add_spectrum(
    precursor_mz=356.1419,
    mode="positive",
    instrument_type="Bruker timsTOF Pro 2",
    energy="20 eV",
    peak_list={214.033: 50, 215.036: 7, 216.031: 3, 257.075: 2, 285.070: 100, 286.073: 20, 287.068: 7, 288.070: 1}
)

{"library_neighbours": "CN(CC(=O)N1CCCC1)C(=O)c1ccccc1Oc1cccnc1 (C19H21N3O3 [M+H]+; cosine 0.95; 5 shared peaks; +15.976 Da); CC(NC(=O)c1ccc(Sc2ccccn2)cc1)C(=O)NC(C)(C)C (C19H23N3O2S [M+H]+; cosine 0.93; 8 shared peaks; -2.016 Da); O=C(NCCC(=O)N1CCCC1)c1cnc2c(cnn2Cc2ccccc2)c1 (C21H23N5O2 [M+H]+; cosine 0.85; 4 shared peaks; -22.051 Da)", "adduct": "[M+H]+", "neutral_mass": "355.1354", "candidate_formulas": "C19H21N3O2S (-2.3 ppm), C11H19F6N3O3 (+4.4 ppm), C14H24F3N3S2 (-4.9 ppm); 71 CHNOPSFCl formulas within 10 ppm", "formula": "C19H21N3O2S", "fragments": "285.070 C15H13N2O2S+; 214.033 C12H8NOS+", "smiles": "c1cccnc1Sc1ccc(C(=O)N(C)CC(=O)N2CCCC2)cc1"}
